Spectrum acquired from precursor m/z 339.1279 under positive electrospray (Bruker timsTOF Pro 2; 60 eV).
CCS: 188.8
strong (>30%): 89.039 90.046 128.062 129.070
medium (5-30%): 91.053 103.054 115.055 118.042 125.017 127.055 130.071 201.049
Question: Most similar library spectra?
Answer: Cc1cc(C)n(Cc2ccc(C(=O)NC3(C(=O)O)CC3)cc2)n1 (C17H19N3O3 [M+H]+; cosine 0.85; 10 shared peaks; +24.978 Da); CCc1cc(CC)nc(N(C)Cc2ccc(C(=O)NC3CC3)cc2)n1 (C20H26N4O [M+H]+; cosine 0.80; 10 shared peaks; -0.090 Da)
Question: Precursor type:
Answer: [M+H]+
Question: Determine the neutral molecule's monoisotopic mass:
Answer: 338.1201
Question: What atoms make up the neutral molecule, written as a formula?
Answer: C18H18N4OS
Question: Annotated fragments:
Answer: 201.049 C11H9N2S+; 125.017 C5H5N2S+; 103.054 C8H7+; 90.046 C7H6+; 89.039 C7H5+
Question: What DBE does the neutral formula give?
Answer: 12
Question: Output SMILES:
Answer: Cc1csc(N(C(=O)c2ccc(Cn3ccnc3)cc2)C2CC2)n1
